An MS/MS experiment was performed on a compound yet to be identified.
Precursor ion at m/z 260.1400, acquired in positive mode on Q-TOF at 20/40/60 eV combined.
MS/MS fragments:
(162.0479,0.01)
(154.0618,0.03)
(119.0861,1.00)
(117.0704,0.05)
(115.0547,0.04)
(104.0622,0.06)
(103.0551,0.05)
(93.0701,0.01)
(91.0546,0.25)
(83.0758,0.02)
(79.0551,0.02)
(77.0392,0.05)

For [M+H]+ the neutral molecule weighs 260.1400 - 1.0073 = 259.1327.
Within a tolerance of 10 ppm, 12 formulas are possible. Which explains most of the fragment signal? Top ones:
C11H18FN3O3 -1.9 ppm, 88%
C14H17N3O2 +2.5 ppm, 97%
C12H22NO3P -3.9 ppm, 90%
C9H18ClN7 +5.8 ppm, 86%
C7H14FN9O +8.4 ppm, 92%
Unlike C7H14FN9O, C14H17N3O2 can explain m/z 154.0618, namely as C6H8N3O2+.
Formula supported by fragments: C14H17N3O2, +2.5 ppm, RDBE 8.
With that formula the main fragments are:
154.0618 C6H8N3O2+, loss of C8H10
119.0861 C9H11+, loss of C5H7N3O2
117.0704 C9H9+, loss of C5H9N3O2
115.0547 C9H7+, loss of C5H11N3O2
104.0622 C8H8+, loss of C6H10N3O2
103.0551 C8H7+, loss of C6H11N3O2
91.0546 C7H7+, loss of C7H11N3O2; benzyl/tropylium
77.0392 C6H5+, loss of C8H13N3O2; phenyl
Substructures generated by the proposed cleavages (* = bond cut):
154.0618 *CN(C)C(=O)c1nc(C)no1
119.0861 *Cc1c(C)cccc1C
117.0704 *Cc1c(C)cccc1C
104.0622 *c1c(C)cccc1C
Final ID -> N(C)(Cc1c(C)cccc1C)C(=O)c1nc(C)no1 | C14H17N3O2
